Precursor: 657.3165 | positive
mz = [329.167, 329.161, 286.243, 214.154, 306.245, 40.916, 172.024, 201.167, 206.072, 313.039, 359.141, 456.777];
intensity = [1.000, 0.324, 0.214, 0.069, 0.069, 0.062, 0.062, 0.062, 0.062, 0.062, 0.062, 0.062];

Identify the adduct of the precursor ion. [2M+H]+. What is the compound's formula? C17H20N4O3. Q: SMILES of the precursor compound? Cc1nc(-c2cccc(NC(=O)C3CCC(C(=O)O)CC3)c2)n[nH]1. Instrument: Bruker timsTOF Pro 2. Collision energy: 60 eV.
